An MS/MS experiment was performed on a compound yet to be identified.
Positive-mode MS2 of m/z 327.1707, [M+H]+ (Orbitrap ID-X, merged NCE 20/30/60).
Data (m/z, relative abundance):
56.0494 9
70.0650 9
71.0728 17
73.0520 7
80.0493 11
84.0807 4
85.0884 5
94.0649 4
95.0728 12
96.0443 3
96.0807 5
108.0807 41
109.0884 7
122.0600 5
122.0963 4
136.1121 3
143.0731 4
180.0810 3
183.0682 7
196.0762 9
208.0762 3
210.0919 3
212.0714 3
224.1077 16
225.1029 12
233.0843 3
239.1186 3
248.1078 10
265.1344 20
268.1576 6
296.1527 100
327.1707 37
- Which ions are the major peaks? 296.1527 C18H20N2O2+, 265.1344 C17H17N2O+, 108.0807 C7H10N+
- Give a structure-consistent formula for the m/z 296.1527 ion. C18H20N2O2+
- MolecularFormula: C19H22N2O3
- Structural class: Organoheterocyclic compounds > Indoles and derivatives
- What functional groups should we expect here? lactam, benzene ring
- Tentative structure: CCC1=NC2CC3(C(=O)N(OC)c4ccccc43)C3CC1C2CO3
- Give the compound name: Humantenmine
- In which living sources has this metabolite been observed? Gelsemium elegans, Gelsemium sempervirens
